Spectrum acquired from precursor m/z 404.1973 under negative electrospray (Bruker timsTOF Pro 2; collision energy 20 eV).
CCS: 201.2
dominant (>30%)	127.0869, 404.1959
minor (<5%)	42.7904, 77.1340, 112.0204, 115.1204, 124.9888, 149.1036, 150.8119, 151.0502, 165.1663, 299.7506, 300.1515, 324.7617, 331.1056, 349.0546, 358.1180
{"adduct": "[M-H]-", "neutral_mass": "405.2052", "formula": "C24H27N3O3", "precursor_ion": "C24H26N3O3-", "smiles": "COc1ccc(-c2[nH]c3ccccc3c2CCC(=O)N2CCCC(C(N)=O)C2)cc1"}
